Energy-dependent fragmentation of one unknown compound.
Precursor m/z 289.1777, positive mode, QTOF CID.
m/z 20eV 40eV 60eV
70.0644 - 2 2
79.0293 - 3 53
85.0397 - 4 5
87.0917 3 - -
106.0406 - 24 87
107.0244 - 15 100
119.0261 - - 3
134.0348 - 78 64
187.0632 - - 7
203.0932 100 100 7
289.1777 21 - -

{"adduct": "[M+H]+", "formula": "C14H20N6O", "smiles": "CC(C)c1nnc2ccc(NC(=O)N3CCC(N)C3)cn12"}
